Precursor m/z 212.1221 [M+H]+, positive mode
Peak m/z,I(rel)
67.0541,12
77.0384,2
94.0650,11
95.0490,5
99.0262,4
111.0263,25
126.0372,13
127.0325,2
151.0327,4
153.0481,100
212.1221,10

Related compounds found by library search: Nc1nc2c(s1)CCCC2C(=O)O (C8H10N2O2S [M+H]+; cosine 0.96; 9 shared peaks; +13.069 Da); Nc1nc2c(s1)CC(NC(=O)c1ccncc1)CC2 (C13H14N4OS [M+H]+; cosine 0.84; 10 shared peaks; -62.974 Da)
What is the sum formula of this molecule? C10H17N3S
What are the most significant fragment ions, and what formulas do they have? 153.0481 C7H9N2S+; 151.0327 C7H7N2S+; 126.0372 C6H8NS+; 67.0541 C5H7+
Which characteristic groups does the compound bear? secondary amine; thiazole
Deduced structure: CCCNC1CCc2nc(N)sc2C1
MS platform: Orbitrap ID-X
Energy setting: merged NCE 20/30/60
